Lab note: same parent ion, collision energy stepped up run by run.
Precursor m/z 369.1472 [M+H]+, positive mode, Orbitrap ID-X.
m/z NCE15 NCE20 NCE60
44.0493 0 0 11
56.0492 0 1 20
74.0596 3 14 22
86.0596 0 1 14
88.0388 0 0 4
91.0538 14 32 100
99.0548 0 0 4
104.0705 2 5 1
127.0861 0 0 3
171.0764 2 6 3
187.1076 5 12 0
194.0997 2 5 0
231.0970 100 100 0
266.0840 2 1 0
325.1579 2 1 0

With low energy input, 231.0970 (C9H15N2O5+) is the prominent product ion; with high energy input, 91.0538 (C7H7+) is.
Q: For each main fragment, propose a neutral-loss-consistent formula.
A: 231.0970 C9H15N2O5+, 187.1076 C8H15N2O3+, 91.0538 C7H7+, 86.0596 C4H8NO+, 74.0596 C3H8NO+, 56.0492 C3H6N+, 44.0493 C2H6N+
Q: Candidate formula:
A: C17H24N2O5S
Q: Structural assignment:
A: COC(=O)C(C)NC(=O)C(CCSC)NC(=O)OCc1ccccc1
